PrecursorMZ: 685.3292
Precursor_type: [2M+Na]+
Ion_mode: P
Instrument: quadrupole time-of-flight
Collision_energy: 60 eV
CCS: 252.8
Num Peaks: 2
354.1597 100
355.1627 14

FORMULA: C18H22FN3O2
PRECURSOR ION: C36H44F2N6NaO4+
